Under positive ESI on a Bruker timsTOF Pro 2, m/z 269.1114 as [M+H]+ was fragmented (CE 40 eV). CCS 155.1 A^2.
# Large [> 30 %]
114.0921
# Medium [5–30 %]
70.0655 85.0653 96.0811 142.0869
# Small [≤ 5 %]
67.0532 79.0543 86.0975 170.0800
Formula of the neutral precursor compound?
C10H15F3N2O3
Give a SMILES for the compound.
O=C(CN1CCCCC(O)C1=O)NCC(F)(F)F
